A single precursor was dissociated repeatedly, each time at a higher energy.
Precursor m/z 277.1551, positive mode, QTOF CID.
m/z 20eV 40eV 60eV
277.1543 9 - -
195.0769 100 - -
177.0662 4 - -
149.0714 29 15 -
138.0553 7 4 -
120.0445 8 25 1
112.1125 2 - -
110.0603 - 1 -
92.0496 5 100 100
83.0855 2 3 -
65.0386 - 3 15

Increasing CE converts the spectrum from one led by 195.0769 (C9H11N2O3+) to one led by 92.0496 (C6H6N+).
{"adduct": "[M+H]+", "fragments": "195.0769 C9H11N2O3+; 149.0714 C8H9N2O+; 120.0445 C7H6NO+; 92.0496 C6H6N+", "formula": "C15H20N2O3", "smiles": "Cc1cccc(C(=O)N(CC(=O)O)C2CCCCC2)n1"}
